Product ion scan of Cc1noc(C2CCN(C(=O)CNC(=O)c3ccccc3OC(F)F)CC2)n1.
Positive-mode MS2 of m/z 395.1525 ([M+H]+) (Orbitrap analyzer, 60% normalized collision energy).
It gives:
+++ [above 30% of base peak] | 171.0253 [C8H5F2O2+]	123.0239 [C7H4FO+]
++ [5-30%] | 168.1133 [C8H14N3O+]	123.0349	112.0755 [C6H10NO+]	84.0805 [C5H10N+]	82.0648 [C5H8N+]	56.0493 [C3H6N+]
+ [below 5%] | 121.0282 [C7H5O2+]	113.0395	94.0649 [C6H8N+]
